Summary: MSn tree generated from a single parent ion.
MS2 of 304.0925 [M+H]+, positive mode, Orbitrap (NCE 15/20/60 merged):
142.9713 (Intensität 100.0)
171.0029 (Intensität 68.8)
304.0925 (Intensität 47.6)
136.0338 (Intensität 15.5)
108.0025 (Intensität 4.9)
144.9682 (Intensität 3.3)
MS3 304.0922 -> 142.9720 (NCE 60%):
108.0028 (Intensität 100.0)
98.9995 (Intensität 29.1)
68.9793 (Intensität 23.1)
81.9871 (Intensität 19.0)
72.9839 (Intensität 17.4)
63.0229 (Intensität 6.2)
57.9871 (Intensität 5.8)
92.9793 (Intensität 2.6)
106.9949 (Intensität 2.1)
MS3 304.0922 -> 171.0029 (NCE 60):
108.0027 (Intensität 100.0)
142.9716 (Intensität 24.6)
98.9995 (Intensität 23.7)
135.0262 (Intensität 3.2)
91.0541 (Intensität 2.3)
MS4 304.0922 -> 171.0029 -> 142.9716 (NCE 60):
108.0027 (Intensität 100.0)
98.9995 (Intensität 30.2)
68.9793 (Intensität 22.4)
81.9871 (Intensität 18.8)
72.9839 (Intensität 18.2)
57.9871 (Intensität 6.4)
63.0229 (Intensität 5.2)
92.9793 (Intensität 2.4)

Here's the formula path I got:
C17H19ClNS+ -(C11H15N)-> C6H4ClS+
C17H19ClNS+ -(C9H11N)-> C8H8ClS+ -(C2H4)-> C6H4ClS+
{"formula": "C17H18ClNS", "smiles": "S(CCN1CCc2ccccc2C1)c1ccc(Cl)cc1", "name": "4-chlorophenyl 2-(3,4-dihydro-2(1H)-isoquinolinyl)ethyl sulfide"}
